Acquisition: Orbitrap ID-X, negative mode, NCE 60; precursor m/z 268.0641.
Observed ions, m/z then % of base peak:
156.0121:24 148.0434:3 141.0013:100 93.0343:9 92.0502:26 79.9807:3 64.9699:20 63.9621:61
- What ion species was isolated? [M-H]-
- Theoretical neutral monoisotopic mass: 269.0722
- Give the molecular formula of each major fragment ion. 156.0121 C6H6NO2S-; 141.0013 C6H5O2S-; 92.0502 C6H6N-; 64.9699 HO2S-; 63.9621 O2S-
- m/z 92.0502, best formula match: C6H6N-
- Suggest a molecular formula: C12H15NO4S
- SMILES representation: O=C(O)C1CCN(S(=O)(=O)c2ccccc2)CC1
